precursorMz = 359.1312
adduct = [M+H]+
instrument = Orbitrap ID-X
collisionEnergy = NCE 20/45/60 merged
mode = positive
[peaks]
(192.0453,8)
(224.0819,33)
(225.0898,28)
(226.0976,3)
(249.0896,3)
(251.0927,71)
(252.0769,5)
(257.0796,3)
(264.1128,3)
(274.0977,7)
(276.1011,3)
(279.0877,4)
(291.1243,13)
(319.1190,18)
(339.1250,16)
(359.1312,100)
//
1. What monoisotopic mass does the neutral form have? 358.1241
2. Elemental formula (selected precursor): C18H17F2N4O2+
3. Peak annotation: 339.1250 C18H16FN4O2+; 319.1190 C18H15N4O2+; 291.1243 C17H15N4O+; 251.0927 C14H11N4O+; 224.0819 C13H10N3O+
4. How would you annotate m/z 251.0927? C14H11N4O+
5. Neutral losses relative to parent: FH (hydrogen fluoride) to 339.1250
6. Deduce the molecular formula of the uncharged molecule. C18H16F2N4O2
7. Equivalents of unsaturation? 12
8. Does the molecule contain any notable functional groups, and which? amide, benzene ring, pyridine, imidazole
9. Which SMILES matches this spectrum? Cn1c(=O)[nH]c2ncc(-c3cccc(C(=O)NC4(C(F)F)CC4)c3)cc21
10. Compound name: N-[1-(difluoromethyl)cyclopropyl]-3-{1-methyl-2-oxo-1H,2H,3H-imidazo[4,5-b]pyridin-6-yl}benzamide
